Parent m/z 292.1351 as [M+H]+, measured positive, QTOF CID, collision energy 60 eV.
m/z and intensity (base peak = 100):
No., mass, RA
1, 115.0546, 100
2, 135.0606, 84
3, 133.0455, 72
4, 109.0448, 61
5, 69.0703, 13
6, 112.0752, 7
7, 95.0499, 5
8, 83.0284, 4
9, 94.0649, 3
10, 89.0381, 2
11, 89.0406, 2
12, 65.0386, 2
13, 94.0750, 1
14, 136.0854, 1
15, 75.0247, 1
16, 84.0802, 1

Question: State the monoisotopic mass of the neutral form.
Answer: 291.1271
Question: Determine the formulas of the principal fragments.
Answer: 135.0606 C9H8F+; 133.0455 C9H6F+; 115.0546 C9H7+; 112.0752 C6H10NO+; 109.0448 C7H6F+; 69.0703 C5H9+
Question: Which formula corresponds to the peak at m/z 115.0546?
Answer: C9H7+
Question: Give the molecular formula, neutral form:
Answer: C16H18FNO3
Question: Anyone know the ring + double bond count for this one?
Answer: 8
Question: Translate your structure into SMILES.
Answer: C1(C(=O)O)CCC(C(=O)NC2CCc3c(F)cccc32)C1
